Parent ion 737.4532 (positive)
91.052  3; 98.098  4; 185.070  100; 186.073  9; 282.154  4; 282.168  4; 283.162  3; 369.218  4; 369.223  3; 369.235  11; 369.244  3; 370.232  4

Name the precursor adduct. [2M+H]+
Elemental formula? C21H28N4O2
Any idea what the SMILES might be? O=C(c1cnn(Cc2ccccc2)c1)N1CCC(CN2CCOCC2)CC1
Identify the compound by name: 4-{[1-(1-benzyl-1H-pyrazole-4-carbonyl)piperidin-4-yl]methyl}morpholine
MS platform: Bruker timsTOF Pro 2
CE: 60 eV
Collision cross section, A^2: 271.3
